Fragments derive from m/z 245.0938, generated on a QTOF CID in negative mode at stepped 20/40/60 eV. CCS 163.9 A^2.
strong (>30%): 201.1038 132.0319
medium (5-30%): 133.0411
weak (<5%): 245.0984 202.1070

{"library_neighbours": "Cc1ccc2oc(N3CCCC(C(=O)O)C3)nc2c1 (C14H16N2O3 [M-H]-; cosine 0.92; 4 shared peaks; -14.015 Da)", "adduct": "[M-H]-", "formula": "C13H14N2O3", "fragments": "201.1038 C12H13N2O-, 133.0411 C7H5N2O-, 132.0319 C7H4N2O-", "smiles": "O=C(O)C1CCCN(c2nc3ccccc3o2)C1", "name": "1-(1,3-benzoxazol-2-yl)piperidine-3-carboxylic acid"}
